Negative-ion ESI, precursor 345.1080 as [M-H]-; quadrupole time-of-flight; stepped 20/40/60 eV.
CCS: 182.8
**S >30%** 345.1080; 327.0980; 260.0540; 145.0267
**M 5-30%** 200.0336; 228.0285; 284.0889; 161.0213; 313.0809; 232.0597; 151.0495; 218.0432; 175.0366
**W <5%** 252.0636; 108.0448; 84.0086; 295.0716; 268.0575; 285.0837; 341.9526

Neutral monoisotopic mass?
346.1140
Elemental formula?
C15H17F3N2O4
Precursor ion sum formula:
C15H16F3N2O4-
Neutral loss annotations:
H2O (water) to 327.0980, CH4O (methanol) to 313.0809
Q: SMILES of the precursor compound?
COc1cc(C(F)(F)F)ccc1C(=O)N1CC(O)C(CC(N)=O)C1
